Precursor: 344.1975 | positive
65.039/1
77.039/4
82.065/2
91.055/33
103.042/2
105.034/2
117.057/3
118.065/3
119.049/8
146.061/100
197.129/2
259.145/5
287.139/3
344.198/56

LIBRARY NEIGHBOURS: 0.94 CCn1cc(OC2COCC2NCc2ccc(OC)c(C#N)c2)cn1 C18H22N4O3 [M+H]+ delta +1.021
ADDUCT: [M+H]+
NEUTRAL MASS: 343.1896
FORMULA: C19H25N3O3
FRAGMENTS: 259.145 C15H19N2O2+; 146.061 C9H8NO+; 119.049 C8H7O+; 91.055 C7H7+; 77.039 C6H5+
SMILES: COc1ccc(CN2CCC(C(O)C(=O)NC3CC3)CC2)cc1C#N
INSTRUMENT: Bruker timsTOF Pro 2
COLLISION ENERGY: stepped 20/40/60 eV
CCS: 182.9
